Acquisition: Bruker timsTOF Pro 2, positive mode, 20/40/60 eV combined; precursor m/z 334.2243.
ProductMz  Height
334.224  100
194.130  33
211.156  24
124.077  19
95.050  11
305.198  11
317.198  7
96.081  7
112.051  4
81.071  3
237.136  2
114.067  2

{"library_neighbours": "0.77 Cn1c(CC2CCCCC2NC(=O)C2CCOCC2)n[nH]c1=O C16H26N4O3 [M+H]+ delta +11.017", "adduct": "[M+H]+", "formula": "C17H27N5O2", "precursor_ion": "C17H28N5O2+", "fragments": "317.198 C17H25N4O2+; 305.198 C16H25N4O2+; 211.156 C10H19N4O+; 194.130 C10H16N3O+; 124.077 C7H10NO+; 112.051 C4H6N3O+; 96.081 C6H10N+; 95.050 C6H7O+", "smiles": "Cn1c(CC2CCCCC2NC(=O)C=C2CCNCC2)n[nH]c1=O"}
